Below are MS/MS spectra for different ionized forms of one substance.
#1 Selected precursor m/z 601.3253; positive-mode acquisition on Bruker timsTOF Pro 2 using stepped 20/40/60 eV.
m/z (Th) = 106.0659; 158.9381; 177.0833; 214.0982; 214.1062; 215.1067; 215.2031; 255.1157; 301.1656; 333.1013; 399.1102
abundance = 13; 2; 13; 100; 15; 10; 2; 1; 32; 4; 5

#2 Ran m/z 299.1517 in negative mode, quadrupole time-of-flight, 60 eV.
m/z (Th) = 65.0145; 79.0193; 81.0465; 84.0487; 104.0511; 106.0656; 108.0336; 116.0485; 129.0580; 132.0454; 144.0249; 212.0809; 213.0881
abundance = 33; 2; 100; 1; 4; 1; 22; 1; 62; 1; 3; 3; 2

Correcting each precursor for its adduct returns 300.1590 from 601.3253 as [2M+H]+, 300.1590 from 299.1517 as [M-H]-.
1. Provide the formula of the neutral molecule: C16H20N4O2
2. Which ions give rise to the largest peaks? from the [M-H]- precursor, 129.0580 C9H7N-; 108.0336 C5H4N2O-; 104.0511 C7H6N-; 81.0465 C4H5N2-; 65.0145 C3HN2-
3. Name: 3-methyl-N-{4-[(morpholin-4-yl)methyl]phenyl}-1H-pyrazole-5-carboxamide
4. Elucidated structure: Cc1cc(C(=O)Nc2ccc(CN3CCOCC3)cc2)[nH]n1
